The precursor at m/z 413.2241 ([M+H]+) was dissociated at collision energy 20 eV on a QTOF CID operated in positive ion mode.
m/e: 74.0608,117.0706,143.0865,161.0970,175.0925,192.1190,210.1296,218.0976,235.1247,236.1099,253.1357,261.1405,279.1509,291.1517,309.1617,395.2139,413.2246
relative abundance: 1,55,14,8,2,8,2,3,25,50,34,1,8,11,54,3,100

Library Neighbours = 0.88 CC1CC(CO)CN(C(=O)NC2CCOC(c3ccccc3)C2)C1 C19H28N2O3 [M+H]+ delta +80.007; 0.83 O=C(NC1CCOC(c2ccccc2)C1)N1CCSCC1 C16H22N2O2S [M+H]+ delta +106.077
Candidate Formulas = C15H32N4O9 (-0.3 ppm), C24H29FN2O3 (+1.5 ppm), C20H38Cl2O4 (+5.1 ppm); 83 CHNOPSFCl formulas within 10 ppm
Formula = C24H29FN2O3
Fragments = 309.1617 C16H22FN2O3+, 291.1517 C16H20FN2O2+, 279.1509 C15H20FN2O2+, 253.1357 C13H18FN2O2+, 236.1099 C13H15FNO2+, 235.1247 C13H16FN2O+, 192.1190 C12H15FN+
Smiles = c1(CC2(O)CCN(C(=O)NC3CCOC(c4ccccc4)C3)CC2)ccc(F)cc1
Name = 4-[(4-fluorophenyl)methyl]-4-hydroxy-N-(2-phenyloxan-4-yl)piperidine-1-carboxamide
